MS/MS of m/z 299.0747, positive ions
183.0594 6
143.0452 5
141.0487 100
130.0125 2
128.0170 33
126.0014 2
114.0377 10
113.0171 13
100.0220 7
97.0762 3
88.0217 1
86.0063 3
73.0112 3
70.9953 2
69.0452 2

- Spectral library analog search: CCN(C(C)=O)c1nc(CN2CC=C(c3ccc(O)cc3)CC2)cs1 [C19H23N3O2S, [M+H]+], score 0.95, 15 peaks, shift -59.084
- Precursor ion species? [M+H]+
- What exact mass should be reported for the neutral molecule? 298.0671
- Which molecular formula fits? C10H14N6OS2
- Which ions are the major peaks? 141.0487 C6H9N2S+, 113.0171 C4H5N2S+, 100.0220 C4H6NS+
- Which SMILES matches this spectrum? CCN(C(C)=O)c1nc(CSc2nnc(N)[nH]2)cs1
- Name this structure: N-(4-{[(5-amino-4H-1,2,4-triazol-3-yl)sulfanyl]methyl}-1,3-thiazol-2-yl)-N-ethylacetamide
- Instrument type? Bruker timsTOF Pro 2
- Which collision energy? 40 eV
- Collision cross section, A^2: 162.4
